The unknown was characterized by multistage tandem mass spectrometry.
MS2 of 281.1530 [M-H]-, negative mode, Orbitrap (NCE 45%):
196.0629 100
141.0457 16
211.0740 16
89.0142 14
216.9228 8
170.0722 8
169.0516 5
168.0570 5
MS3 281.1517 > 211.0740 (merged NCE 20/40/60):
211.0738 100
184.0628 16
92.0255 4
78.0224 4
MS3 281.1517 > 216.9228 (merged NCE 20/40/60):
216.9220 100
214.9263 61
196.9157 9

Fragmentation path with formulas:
C15H17N6- -(C5H10)-> C10H7N6-
Question: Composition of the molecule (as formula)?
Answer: C15H18N6
Question: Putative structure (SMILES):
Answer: CCC(CC)Nc1ccc2nnc(-c3ccccn3)n2n1
